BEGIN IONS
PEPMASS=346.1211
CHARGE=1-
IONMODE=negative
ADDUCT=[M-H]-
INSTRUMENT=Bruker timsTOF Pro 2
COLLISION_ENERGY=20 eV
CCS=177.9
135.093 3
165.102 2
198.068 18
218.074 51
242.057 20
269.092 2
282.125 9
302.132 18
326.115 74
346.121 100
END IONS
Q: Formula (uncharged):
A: C17H18FN3O4
Q: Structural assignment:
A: Cc1c(C(=O)Nc2cc(C(=O)O)ccc2F)cnn1C1CCOCC1
